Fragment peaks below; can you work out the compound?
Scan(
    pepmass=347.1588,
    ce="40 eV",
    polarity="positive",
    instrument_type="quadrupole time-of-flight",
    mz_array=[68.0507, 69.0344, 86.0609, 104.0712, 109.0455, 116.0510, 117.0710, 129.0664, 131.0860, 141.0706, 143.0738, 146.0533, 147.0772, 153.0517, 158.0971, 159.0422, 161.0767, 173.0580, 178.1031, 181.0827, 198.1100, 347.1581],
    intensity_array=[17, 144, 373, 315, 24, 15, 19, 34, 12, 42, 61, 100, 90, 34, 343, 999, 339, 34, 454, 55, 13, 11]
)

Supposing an [M+H]+ ion, M works out to 347.1588 - 1.0073 = 346.1515 Da.
Filtering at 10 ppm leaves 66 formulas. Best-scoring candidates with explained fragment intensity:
C11H19FN8O4 +0.6 ppm, 100%
C16H21F3N2O3 +3.2 ppm, 100%
C14H18N8O3 +3.9 ppm, 99%
C18H22N2O5 -3.9 ppm, 74%
C14H18F4N6 -4.0 ppm, 75%
Fragment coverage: C16H21F3N2O3 equals C11H19FN8O4. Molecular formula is C16H21F3N2O3 (+3.2 ppm, RDBE 6).
Can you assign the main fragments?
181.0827 C11H11F2+, loss of C5H11FN2O3
178.1031 C11H13FN+, loss of C5H9F2NO3
159.0422 C8H6F3+, loss of C8H16N2O3
147.0772 C5H11N2O3+, loss of C11H11F3
104.0712 C4H10NO2+, loss of C12H12F3NO
86.0609 C4H8NO+, loss of C12H14F3NO2
69.0344 C4H5O+, loss of C12H17F3N2O2
Conclusion: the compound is CC(NC(=O)NC1COCC1O)C(C)c1ccccc1C(F)(F)F, formula C16H21F3N2O3.
